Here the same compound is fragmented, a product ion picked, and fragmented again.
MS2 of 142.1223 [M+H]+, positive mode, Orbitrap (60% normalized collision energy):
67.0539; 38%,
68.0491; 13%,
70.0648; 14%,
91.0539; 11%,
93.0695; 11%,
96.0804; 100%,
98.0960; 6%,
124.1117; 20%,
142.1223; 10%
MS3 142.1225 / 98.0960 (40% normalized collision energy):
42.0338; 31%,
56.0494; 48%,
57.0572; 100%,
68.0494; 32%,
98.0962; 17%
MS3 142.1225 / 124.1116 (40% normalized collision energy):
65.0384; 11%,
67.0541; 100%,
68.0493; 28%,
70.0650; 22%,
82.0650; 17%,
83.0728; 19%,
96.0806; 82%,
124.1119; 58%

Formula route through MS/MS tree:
C8H16NO+, minus C2H4O gives C6H12N+
C8H16NO+, minus H2O gives C8H14N+
formula: C8H15NO
smiles: CN1C2CCC1CC(O)C2
name: Tropine
